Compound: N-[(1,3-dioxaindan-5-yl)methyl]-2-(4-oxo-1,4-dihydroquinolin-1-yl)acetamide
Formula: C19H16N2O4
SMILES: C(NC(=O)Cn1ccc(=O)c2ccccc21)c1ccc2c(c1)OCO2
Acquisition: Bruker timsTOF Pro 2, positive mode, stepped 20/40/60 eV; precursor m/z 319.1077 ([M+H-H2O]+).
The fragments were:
(319.1085 100) [C19H15N2O3+] (304.0838 5) [C18H12N2O3+] (186.0557 5) [C11H8NO2+] (171.0558 4) [C10H7N2O+] (160.0399 5) [C9H6NO2+] (158.0608 82) [C10H8NO+] (143.0373 67) [C9H5NO+] (131.0495 2) [C9H7O+] (115.0420 19) [C8H5N+] (104.0501 2) [C7H6N+] (89.0387 3) [C7H5+]
